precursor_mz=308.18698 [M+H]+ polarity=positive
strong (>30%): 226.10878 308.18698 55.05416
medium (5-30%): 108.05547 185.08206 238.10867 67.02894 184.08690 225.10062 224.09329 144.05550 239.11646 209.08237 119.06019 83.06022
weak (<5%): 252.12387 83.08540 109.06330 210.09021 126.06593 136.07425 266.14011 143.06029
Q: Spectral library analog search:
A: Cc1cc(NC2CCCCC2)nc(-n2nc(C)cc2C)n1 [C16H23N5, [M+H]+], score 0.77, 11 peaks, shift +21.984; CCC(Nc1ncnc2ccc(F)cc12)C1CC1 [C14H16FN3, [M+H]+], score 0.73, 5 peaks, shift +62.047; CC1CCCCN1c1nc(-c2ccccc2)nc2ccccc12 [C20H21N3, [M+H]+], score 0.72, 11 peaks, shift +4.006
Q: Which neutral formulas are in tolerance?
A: C18H21N5 (0.0 ppm), C10H22F5N5 (+0.5 ppm), C14H26FNO5 (+0.7 ppm), C10H25N7O2S (+2.1 ppm), C15H30FNS2 (-2.2 ppm); 7 CHNOPSFCl formulas within 5 ppm
Q: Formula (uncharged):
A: C18H21N5
Q: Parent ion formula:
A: C18H22N5+
Q: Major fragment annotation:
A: 239.11646 C13H13N5+, 238.10867 C13H12N5+, 226.10878 C12H12N5+, 225.10062 C12H11N5+, 224.09329 C12H10N5+, 209.08237 C12H9N4+, 185.08206 C10H9N4+, 55.05416 C4H7+
Q: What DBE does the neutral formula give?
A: 11
Q: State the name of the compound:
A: 2-METHYL-1-{5-METHYL-2-PHENYL-[1,2,4]TRIAZOLO[1,5-A]PYRIMIDIN-7-YL}PIPERIDINE
Q: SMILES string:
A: Cc1cc(N2CCCCC2C)n2nc(-c3ccccc3)nc2n1
Q: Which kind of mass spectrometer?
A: Orbitrap ID-X
Q: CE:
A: NCE 60%
